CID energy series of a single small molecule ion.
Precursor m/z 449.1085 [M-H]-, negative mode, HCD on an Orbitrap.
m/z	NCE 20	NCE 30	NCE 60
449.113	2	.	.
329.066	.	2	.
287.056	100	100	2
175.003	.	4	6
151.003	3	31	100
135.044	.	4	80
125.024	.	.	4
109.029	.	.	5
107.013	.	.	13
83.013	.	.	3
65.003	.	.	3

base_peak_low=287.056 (C15H11O6-); base_peak_high=151.003 (C7H3O4-)
{"fragments": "287.056 C15H11O6-; 151.003 C7H3O4-; 135.044 C8H7O2-; 107.013 C6H3O2-", "formula": "C21H22O11", "np_class": "Shikimates and Phenylpropanoids; Flavonoids", "name": "Eriodictyol-7-O-glucoside", "smiles": "O=C1CC(c2ccc(O)c(O)c2)Oc2cc(OC3OC(CO)C(O)C(O)C3O)cc(O)c21"}
